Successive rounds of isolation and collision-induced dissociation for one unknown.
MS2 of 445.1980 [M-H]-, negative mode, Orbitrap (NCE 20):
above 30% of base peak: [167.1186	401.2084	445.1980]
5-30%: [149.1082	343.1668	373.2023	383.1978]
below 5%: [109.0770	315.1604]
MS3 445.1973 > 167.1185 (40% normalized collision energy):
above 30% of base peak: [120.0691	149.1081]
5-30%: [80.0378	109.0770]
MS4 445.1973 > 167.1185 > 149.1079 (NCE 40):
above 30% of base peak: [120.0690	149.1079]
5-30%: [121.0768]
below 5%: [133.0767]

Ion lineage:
C24H25N6O3- -(C15H10N4O2)-> C9H15N2O- -(H2O)-> C9H13N2-
1. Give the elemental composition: C24H26N6O3
2. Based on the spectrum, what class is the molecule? Benzene and substituted derivatives / Biphenyls and derivatives
3. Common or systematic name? Olmesartan
4. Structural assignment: CCCc1nc(C(C)(C)O)c(C(=O)O)n1Cc1ccc(-c2ccccc2-c2nn[nH]n2)cc1
